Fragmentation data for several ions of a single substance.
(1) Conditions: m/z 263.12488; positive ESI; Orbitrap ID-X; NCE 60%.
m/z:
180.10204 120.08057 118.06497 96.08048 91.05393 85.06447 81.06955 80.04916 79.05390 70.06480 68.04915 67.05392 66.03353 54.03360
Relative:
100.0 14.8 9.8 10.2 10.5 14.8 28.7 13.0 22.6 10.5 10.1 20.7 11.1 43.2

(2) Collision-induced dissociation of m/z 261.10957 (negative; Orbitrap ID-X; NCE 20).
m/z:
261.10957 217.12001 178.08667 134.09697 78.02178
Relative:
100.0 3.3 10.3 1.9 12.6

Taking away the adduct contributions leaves 262.1176 from 263.12488 as [M+H]+, 262.1168 from 261.10957 as [M-H]-.
Chemical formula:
C11H14N6O2
Major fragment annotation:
from the [M-H]- precursor, 217.12001 C10H13N6-
Putative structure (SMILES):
O=C(O)CC1CCCN(c2ccc3nnnn3n2)C1
